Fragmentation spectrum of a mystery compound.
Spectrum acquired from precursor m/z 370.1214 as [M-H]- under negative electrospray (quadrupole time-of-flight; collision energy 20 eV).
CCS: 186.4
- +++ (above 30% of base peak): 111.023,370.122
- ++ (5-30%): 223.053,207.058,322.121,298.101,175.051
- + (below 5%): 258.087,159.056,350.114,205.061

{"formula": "C19H18FN3O4", "smiles": "CCOc1ccc(-c2nonc2NC(=O)C(C)Oc2ccccc2F)cc1"}
